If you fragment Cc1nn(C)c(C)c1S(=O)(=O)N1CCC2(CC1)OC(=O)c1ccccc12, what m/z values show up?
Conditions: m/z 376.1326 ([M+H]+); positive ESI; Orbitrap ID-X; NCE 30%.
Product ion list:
small peaks | 56.049 [C3H6N+]
mid-size peaks | 169.065 [C12H9O+], 186.091 [C12H12NO+], 190.065 [C6H12N3O2S+], 358.122 [C18H20N3O3S+]
big peaks | 157.065 [C11H9O+], 173.038 [C6H9N2O2S+], 202.064 [C7H12N3O2S+]
